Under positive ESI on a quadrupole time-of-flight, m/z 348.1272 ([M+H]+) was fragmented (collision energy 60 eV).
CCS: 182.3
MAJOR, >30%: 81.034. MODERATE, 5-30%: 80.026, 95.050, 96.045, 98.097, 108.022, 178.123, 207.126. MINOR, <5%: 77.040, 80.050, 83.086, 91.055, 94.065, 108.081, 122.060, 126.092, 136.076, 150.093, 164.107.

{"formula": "C18H21NO4S", "smiles": "O=C(c1ccc(CS(=O)(=O)c2ccccc2)o1)N1CCCCCC1"}
